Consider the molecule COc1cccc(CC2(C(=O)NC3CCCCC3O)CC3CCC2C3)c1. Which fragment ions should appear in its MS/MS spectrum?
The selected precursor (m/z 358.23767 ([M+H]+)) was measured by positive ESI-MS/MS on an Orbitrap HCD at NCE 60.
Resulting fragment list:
intense (>30%): 121.06464 | moderate (5-30%): 81.06969, 147.08037, 67.05405, 173.09621, 79.05402, 135.08031, 91.05403, 215.14334 | faint (<5%): 93.06969, 107.08534, 159.08034
